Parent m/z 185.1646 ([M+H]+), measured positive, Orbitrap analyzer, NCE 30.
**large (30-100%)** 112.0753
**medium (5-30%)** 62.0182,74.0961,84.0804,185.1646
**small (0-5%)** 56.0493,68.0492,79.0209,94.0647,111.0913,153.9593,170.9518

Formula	C10H20N2O
Smiles	CCC(C)NC(=O)C1CCNCC1
